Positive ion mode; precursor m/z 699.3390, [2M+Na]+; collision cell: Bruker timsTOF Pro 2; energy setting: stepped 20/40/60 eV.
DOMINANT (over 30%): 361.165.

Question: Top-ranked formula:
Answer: C19H22N4O2
